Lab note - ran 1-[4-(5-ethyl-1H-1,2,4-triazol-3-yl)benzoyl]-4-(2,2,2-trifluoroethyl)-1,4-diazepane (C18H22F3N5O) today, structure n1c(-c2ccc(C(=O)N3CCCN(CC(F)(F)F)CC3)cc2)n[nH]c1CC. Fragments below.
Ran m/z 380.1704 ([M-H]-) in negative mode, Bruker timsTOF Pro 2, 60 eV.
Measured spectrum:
m/z 171.080 (I=100)[C12H11O-]  m/z 185.096 (I=34)  m/z 227.094 (I=26)[C12H11N4O-]  m/z 241.111 (I=21)[C13H13N4O-]
m/z 310.168 (I=15)[C17H20N5O-]  m/z 296.153 (I=13)[C16H18N5O-]  m/z 380.171 (I=9)[C18H21F3N5O-]
Collision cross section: 199.0
